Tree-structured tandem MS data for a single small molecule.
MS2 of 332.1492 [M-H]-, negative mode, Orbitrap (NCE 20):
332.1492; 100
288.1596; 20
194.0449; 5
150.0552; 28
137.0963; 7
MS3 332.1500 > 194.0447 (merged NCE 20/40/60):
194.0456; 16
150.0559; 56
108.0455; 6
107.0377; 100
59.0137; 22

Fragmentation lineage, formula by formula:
C18H22NO5- -(C9H14O)-> C9H8NO4-
FORMULA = C18H23NO5
NAME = 5-(acetyloxy)-2-[(3-cyclohexylpropanoyl)amino]benzoic acid
SMILES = CC(=O)Oc1ccc(NC(=O)CCC2CCCCC2)c(C(=O)O)c1
